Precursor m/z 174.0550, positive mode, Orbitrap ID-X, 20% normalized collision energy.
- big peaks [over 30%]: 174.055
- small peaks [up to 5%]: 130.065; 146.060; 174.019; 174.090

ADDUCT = [M+H]+
FORMULA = C10H7NO2
SMILES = O=C(O)c1cnc2ccccc2c1
NAME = Quinoline-3-carboxylic acid
REPORTED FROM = Portulaca oleracea
